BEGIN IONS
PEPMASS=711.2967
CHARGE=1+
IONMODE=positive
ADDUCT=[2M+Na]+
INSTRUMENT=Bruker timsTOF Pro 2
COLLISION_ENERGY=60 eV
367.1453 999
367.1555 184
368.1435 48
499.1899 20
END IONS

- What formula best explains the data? C19H21FN2O3
- Precursor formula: C38H42F2N4NaO6+
- Calc. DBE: 10
